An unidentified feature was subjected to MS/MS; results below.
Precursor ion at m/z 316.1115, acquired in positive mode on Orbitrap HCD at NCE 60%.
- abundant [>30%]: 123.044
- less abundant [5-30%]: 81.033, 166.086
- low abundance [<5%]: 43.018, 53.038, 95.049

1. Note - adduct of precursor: [M+H]+
2. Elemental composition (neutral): C16H17N3O2S
3. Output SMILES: n1(CCNC(=O)c2cc(C)oc2C)ccc(-c2cccs2)n1
